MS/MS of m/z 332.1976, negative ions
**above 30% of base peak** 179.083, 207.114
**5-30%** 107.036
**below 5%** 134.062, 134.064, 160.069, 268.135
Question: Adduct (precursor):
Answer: [M-H]-
Question: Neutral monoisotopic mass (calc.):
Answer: 333.2052
Question: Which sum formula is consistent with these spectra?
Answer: C18H27N3O3
Question: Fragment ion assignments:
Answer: 207.114 C11H15N2O2-; 179.083 C9H11N2O2-; 107.036 C6H5NO-
Question: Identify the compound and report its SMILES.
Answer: CCOc1ccccc1NC(C)C(=O)NC(=O)NC1CCCCC1
Question: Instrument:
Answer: Bruker timsTOF Pro 2
Question: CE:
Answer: 20/40/60 eV combined
Question: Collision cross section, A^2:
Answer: 189.8
